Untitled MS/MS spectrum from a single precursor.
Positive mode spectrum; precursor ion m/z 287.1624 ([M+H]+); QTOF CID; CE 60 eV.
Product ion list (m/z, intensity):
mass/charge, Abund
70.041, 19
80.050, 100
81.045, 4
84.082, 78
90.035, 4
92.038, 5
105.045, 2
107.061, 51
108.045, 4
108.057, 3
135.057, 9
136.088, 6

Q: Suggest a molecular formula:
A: C14H18N6O
Q: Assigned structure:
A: O=C(c1c[nH]nc1C1CC1)N1CCCCC1c1nnc[nH]1
